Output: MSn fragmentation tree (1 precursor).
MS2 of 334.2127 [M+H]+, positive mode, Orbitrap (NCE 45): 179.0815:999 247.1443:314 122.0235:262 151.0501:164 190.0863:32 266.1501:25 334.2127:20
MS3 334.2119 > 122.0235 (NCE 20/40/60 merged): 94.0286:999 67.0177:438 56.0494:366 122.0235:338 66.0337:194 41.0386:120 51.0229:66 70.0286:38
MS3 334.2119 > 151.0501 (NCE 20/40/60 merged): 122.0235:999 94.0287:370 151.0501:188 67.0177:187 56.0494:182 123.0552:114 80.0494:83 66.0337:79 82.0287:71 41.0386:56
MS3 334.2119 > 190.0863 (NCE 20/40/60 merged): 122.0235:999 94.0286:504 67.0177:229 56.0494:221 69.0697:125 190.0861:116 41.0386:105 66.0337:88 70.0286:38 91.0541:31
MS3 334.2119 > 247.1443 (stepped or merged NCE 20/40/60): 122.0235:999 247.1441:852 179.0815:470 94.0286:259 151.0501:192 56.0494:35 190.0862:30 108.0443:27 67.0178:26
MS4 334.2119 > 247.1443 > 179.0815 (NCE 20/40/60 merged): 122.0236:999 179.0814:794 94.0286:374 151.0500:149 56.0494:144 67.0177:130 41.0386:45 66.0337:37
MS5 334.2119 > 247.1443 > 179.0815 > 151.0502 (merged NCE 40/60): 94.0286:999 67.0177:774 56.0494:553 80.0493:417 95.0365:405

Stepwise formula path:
C18H28N3O3+ -(C12H24N2O)-> C6H4NO2+
C18H28N3O3+ -(C11H21NO)-> C7H7N2O2+
C18H28N3O3+ -(C7H16N2O)-> C11H12NO2+
C18H28N3O3+ -(C4H9NO)-> C14H19N2O2+ -(C5H8)-> C9H11N2O2+ -(C2H4)-> C7H7N2O2+
formula	C18H27N3O3
smiles	O=C(NCCCN1CCOCC1)c1ccnc(OC2CCCC2)c1
